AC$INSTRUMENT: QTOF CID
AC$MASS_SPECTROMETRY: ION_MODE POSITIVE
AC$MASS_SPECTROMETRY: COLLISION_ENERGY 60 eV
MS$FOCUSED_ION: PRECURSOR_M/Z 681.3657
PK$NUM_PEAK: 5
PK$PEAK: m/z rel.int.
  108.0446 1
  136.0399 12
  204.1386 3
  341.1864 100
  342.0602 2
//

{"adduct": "[2M+H]+", "neutral_mass": "340.1787", "formula": "C20H24N2O3", "fragments": "341.1864 C20H25N2O3+; 136.0399 C7H6NO2+", "smiles": "COc1ccc(CC2CCN(C(=O)c3ccn(C)c(=O)c3)CC2)cc1"}
